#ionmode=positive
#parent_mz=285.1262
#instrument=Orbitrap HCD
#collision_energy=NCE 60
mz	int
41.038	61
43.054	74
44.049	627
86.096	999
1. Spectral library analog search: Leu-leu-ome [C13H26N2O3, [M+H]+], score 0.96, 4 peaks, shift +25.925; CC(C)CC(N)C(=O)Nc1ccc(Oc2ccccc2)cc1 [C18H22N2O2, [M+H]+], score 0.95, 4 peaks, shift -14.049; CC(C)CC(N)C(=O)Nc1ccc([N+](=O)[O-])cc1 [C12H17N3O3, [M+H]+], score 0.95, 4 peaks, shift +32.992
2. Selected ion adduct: [M+H]+
3. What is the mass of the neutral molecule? 284.1195
4. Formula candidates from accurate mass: C11H22F2N2S2 (-1.1 ppm), C13H20N2O3S (-1.9 ppm), C13H17F5O (-3.6 ppm); 15 CHNOPSFCl formulas within 5 ppm
5. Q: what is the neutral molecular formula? C13H20N2O3S
6. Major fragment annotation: 86.096 C5H12N+, 44.049 C2H6N+, 43.054 C3H7+, 41.038 C3H5+
7. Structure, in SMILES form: CCCNC(C)C(=O)Nc1c(C)csc1C(=O)OC
8. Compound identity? Articaine
